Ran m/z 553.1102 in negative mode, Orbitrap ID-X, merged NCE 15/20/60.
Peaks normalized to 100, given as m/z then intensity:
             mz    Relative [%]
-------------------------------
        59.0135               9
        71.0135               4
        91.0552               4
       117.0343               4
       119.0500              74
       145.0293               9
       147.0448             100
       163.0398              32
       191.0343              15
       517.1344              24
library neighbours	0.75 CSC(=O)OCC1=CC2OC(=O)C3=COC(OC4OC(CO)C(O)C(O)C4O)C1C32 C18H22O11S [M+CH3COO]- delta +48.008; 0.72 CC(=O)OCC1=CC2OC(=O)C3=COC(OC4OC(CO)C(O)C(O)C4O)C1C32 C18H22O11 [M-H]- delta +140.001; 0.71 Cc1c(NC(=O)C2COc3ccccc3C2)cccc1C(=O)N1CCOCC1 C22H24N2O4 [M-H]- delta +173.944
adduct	[M+Cl]-
candidate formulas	C16H23ClF4N8O5 (-1.6 ppm), C25H25F2N2O6P (-2.0 ppm), C24H33Cl2FN2OS2 (+2.4 ppm), C25H26O12 (-3.1 ppm), C16H28FN4O12P (-3.4 ppm); 276 CHNOPSFCl formulas within 5 ppm
formula	C25H26O12
np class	Terpenoids > Monoterpenoids > Iridoids monoterpenoids
smiles	O=C(C=Cc1ccc(O)cc1)OCC1=CC2OC(=O)C3=COC(OC4OC(CO)C(O)C(O)C4O)C1C32
name	10-O-Coumaroyl-10-O-deacetylasperuloside
